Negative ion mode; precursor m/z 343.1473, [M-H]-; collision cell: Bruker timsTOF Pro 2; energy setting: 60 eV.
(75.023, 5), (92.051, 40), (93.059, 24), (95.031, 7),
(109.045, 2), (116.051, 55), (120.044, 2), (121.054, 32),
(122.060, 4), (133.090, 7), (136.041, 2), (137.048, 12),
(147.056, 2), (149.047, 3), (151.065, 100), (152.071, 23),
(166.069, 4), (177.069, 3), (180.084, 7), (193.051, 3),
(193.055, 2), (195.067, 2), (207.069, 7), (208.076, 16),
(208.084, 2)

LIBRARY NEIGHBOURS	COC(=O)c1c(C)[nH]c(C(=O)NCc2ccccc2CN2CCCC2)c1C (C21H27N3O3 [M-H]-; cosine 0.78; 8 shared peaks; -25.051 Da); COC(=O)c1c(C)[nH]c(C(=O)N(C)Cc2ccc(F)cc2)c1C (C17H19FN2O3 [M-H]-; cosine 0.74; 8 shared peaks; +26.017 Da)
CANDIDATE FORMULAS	C10H24N4O9 (+0.7 ppm), C11H23ClF2N6O2 (+1.9 ppm), C19H21FN2O3 (+2.8 ppm), C14H19F3N6O (-7.8 ppm); 63 CHNOPSFCl formulas within 10 ppm
FORMULA	C19H21FN2O3
PRECURSOR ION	C19H20FN2O3-
FRAGMENTS	180.084 C10H11FNO-; 137.048 C7H7NO2-; 133.090 C9H11N-; 121.054 C7H7NO-; 116.051 C8H6N-
SMILES	COC(=O)c1c(C)[nH]c(C(=O)N(Cc2ccccc2F)C2CC2)c1C
